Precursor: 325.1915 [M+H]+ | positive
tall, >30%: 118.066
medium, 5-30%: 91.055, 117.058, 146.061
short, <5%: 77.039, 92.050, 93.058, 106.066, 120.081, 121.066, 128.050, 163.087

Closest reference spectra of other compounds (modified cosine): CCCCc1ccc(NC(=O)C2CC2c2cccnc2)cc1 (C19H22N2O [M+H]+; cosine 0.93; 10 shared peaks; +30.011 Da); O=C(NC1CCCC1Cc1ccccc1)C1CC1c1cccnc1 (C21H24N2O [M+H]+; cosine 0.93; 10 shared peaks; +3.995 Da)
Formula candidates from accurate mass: C20H24N2O2 (+1.4 ppm), C15H25ClN6 (+4.0 ppm), C13H21FN8O (+6.1 ppm); 27 CHNOPSFCl formulas within 10 ppm
Which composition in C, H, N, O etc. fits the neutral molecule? C20H24N2O2
Can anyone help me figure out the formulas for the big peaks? 118.066 C8H8N+; 117.058 C8H7N+; 91.055 C7H7+
Contained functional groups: amide; methoxy; benzene ring; pyridine
What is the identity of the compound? N-[1-(2-methoxyphenyl)-2-methylpropan-2-yl]-2-(pyridin-3-yl)cyclopropane-1-carboxamide
Assigned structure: COc1ccccc1CC(C)(C)NC(=O)C1CC1c1cccnc1
Instrument: Bruker timsTOF Pro 2
Collision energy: 60 eV
CCS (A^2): 189.6
